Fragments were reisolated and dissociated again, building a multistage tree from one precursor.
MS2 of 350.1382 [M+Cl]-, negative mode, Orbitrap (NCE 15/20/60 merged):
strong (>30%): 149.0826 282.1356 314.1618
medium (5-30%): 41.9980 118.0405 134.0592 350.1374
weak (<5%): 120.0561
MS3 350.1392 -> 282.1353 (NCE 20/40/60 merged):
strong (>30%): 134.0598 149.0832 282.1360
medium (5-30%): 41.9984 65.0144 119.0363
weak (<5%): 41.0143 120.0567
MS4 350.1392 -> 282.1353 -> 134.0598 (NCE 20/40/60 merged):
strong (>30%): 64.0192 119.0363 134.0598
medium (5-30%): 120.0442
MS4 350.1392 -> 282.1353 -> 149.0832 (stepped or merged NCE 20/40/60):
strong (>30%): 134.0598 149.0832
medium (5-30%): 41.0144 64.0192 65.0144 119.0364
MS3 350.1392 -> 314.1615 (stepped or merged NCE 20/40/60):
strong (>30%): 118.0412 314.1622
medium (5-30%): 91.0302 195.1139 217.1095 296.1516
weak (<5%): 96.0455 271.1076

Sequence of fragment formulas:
C16H21ClN5O2- -(CH5ClO)-> C15H16N5O- -(C8H7NO)-> C7H9N4-
C16H21ClN5O2- -(ClH)-> C16H20N5O2-
{"formula": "C16H21N5O2", "smiles": "CC(C)C(NC(=O)C1CCCC(=O)N1)c1nnc2ccccn12"}
